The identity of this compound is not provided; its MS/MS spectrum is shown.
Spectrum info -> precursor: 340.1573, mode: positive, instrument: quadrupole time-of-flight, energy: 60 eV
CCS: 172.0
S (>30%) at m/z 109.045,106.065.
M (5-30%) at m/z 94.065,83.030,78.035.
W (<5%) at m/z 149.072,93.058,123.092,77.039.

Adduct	[M+H]+
Neutral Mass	339.1495
Precursor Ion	C18H19FN5O+
Fragments	109.045 C7H6F+; 106.065 C7H8N+; 94.065 C6H8N+
Diagnostic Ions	109.045 = fluorobenzyl
Formula	C18H18FN5O
Rdbe	12
Smiles	O=C(NCCc1ccccn1)Nc1ccnn1Cc1ccc(F)cc1
Name	3-{1-[(4-fluorophenyl)methyl]-1H-pyrazol-5-yl}-1-[2-(pyridin-2-yl)ethyl]urea
